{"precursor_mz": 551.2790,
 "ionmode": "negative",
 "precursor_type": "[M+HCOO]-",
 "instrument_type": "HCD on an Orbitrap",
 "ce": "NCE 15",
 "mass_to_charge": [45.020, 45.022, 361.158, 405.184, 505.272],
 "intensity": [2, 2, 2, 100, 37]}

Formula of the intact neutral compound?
C27H42N2O5S
Q: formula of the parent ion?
C28H43N2O7S-
Output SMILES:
CC(=Cc1csc(C)n1)C1CC2OC2(C)CCCC(C)C(O)C(C)C(=O)C(C)(C)C(O)CC(=O)N1
Library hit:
Ixabepilone
